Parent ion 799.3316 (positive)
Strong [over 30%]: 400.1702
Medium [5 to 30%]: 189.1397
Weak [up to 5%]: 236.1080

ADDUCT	[2M+H]+
FORMULA	C21H25N3O3S
FRAGMENTS	189.1397 C12H17N2+
GROUPS	amide; sulfone; tertiary amine; benzene ring; piperazine
NAME	N-(1,1-dioxo-2,3-dihydro-1lambda6-benzothiophen-6-yl)-2-(4-methylpiperazin-1-yl)-2-phenylacetamide
SMILES	CN1CCN(C(C(=O)Nc2ccc3c(c2)S(=O)(=O)CC3)c2ccccc2)CC1
INSTRUMENT	Bruker timsTOF Pro 2
COLLISION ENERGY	20/40/60 eV combined
CCS	272.6
